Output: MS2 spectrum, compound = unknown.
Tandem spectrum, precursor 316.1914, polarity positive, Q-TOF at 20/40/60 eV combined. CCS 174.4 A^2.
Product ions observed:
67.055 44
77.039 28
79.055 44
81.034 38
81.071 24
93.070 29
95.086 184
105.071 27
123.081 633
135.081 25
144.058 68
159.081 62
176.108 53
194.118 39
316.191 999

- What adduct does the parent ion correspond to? [M+H]+
- Proposed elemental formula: C19H25NO3
- Which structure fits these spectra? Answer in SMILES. COc1cccc(C2CC(O)CN2C(=O)C=C2CCCCC2)c1
